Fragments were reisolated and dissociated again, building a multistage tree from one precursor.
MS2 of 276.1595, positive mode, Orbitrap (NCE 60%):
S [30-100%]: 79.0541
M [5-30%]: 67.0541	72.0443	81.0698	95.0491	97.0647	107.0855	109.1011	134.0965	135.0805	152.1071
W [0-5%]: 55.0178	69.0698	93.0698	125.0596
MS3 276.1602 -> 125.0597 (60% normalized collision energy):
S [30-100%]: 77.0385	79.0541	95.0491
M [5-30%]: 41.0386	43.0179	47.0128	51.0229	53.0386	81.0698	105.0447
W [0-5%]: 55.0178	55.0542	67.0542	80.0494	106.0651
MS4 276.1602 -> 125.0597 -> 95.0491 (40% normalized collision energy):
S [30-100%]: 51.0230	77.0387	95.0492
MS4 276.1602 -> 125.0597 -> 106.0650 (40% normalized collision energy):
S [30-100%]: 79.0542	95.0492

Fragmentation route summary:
C16H22NO3+ -(C9H13NO)-> C7H9O2+ -(CH2O)-> C6H7O+
1. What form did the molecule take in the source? [M+H]+
2. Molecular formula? C16H21NO3
3. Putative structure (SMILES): C1=CC2CCC1CC2C(=O)NC1C=CCC(C(=O)O)C1
4. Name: (1RS,5SR)-5-[(1RS&,2RS&,4RS&)-bicyclo[2.2.2]oct-5-ene-2-amido]cyclohex-3-ene-1-carboxylic acid
